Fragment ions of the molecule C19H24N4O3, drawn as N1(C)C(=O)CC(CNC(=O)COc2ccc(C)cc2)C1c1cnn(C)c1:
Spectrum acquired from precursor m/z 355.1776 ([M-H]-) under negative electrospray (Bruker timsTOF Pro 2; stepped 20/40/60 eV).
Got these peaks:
68.9956 32
81.0465 62 C4H5N2-
105.0327 35
107.0501 999 C7H7O-
121.0780 101 C7H9N2-
133.0380 21
178.0983 408 C9H12N3O-
178.1025 107
190.0981 60 C10H12N3O-
297.1718 683 C17H21N4O-
297.1788 94
355.1802 196 C19H23N4O3-
CCS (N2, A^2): 185.5
